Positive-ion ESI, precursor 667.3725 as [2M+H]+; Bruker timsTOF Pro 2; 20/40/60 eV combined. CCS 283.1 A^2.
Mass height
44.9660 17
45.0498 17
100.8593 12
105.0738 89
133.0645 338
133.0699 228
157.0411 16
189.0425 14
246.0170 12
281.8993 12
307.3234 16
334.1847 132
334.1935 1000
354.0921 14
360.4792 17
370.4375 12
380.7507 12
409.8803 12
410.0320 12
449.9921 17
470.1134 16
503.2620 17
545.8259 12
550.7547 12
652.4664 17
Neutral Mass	333.1841
Formula	C21H23N3O
Precursor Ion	C42H47N6O2+
Rdbe	12
Groups	amide, tertiary amine, nitrile, benzene ring, piperazine
Smiles	Cc1ccc(C)c(C(=O)N2CCN(Cc3ccc(C#N)cc3)CC2)c1
